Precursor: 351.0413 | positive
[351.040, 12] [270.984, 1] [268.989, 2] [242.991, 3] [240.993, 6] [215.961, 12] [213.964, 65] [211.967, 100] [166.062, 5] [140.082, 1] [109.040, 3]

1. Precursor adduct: [M+H]+
2. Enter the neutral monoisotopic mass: 350.0337
3. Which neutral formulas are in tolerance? C15H12Cl2N4O2 (+0.8 ppm), C14H11F4O4P (+2.6 ppm), C20H9F2O2P (+9.1 ppm), C9H19ClN2O6S2 (-9.4 ppm), C11H7F5N6S (-9.4 ppm); 144 CHNOPSFCl formulas within 10 ppm
4. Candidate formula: C15H12Cl2N4O2
5. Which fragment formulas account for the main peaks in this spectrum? 240.993 C10H7Cl2N2O+; 211.967 C9H4Cl2NO+; 166.062 C7H8N3O2+; 109.040 C5H5N2O+
6. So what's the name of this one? 3,5-dichloro-N-[(3-cyclopropyl-1,2,4-oxadiazol-5-yl)methyl]-1H-indole-2-carboxamide
7. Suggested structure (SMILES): O=C(NCc1nc(C2CC2)no1)c1[nH]c2ccc(Cl)cc2c1Cl
8. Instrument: Bruker timsTOF Pro 2
9. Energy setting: 20 eV
10. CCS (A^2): 182.7
